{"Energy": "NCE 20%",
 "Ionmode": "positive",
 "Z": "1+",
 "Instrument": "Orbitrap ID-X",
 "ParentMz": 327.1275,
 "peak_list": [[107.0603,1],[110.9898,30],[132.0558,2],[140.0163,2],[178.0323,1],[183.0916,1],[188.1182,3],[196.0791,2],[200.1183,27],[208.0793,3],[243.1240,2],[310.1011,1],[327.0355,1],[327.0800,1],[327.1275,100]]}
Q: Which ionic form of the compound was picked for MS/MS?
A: [M+H]+
Q: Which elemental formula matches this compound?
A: C17H18N4OS
Q: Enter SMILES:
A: N#Cc1cccnc1N1CCC(CNC(=O)c2cccs2)CC1
